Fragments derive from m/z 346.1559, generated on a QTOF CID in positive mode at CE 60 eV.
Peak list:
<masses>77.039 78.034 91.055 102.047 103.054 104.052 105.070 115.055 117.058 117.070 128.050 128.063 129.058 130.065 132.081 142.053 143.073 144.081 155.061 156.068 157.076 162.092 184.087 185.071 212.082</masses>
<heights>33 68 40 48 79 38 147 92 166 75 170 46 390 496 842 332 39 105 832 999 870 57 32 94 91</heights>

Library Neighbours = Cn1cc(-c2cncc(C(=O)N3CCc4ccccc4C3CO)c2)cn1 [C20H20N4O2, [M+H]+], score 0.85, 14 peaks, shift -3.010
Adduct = [M+H]+
Candidate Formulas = C21H19N3O2 (+2.6 ppm), C12H25ClFN3O5 (+5.6 ppm), C16H19F4N3O (+6.4 ppm), C14H16FN9O (+7.1 ppm), C14H24N3O5P (+9.5 ppm); 60 CHNOPSFCl formulas within 10 ppm
Formula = C21H19N3O2
Fragments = 157.076 C10H9N2+; 156.068 C10H8N2+; 155.061 C10H7N2+; 132.081 C9H10N+; 130.065 C9H8N+
Smiles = O=C(c1cncc(-c2ccccn2)c1)N1CCc2ccccc2C1CO
